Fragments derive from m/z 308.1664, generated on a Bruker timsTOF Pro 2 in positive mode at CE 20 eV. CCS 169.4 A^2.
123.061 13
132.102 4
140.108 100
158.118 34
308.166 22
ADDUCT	[M+H]+
CANDIDATE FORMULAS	C14H23F2NO4 (-1.3 ppm), C17H22FNO3 (+2.4 ppm), C9H21N7O5 (-4.2 ppm), C10H25N7S2 (-7.0 ppm), C15H22ClN5 (+9.0 ppm); 21 CHNOPSFCl formulas within 10 ppm
FORMULA	C17H22FNO3
SMILES	C1CCCC(CCC(=O)O)N1C(=O)C(C)c1cccc(F)c1
NAME	3-{1-[2-(3-fluorophenyl)propanoyl]piperidin-2-yl}propanoic acid
